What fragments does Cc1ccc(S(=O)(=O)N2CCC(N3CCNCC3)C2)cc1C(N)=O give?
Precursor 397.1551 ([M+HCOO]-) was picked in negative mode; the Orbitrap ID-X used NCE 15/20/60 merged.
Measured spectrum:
41.998,8(CNO-) 44.998,100 351.150,29(C16H23N4O3S-) 397.156,2
